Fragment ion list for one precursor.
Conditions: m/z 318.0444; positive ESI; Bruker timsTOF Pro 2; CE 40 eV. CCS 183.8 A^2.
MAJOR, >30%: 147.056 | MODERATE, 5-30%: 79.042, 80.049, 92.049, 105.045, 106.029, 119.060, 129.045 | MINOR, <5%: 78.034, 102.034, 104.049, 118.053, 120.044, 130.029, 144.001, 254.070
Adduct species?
[M+H]+
neutral_monoisotopic_mass:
317.0367
Give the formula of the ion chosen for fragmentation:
C15H10ClFN3O2+
Base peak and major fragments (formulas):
147.056 C8H7N2O+; 129.045 C8H5N2+; 79.042 C5H5N+
Annotate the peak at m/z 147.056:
C8H7N2O+
Proposed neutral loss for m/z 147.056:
C7H3ClFNO
Which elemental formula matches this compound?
C15H9ClFN3O2
Anyone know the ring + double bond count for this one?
12
Which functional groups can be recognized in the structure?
amide, benzene ring, pyridine, aryl fluoride, aryl chloride
Write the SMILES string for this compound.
O=C(Nc1ccc(F)c(Cl)c1)c1cc(-c2cccnc2)on1
